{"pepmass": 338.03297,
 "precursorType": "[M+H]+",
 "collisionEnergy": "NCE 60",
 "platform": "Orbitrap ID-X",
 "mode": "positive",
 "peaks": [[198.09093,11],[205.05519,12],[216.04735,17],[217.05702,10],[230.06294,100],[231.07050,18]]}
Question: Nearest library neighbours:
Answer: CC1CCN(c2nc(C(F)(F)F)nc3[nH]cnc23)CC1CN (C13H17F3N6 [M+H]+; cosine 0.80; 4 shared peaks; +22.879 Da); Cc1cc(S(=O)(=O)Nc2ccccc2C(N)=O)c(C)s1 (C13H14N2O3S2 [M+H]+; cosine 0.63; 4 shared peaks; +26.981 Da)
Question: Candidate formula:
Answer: C15H15NO2S3
Question: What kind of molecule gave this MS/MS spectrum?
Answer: Phenol ethers / Anisoles
Question: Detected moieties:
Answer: amide, methoxy, benzene ring
Question: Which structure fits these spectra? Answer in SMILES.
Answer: COc1ccc2c(c1)N(C(C)=O)C(C)(C)c1ssc(=S)c1-2
Question: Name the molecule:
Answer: 5-Acetyl-7-methoxy-4,4-dimethyl-4,5-dihydro-1H-[1,2]dithiolo[3,4-c]quinoline-1-thione
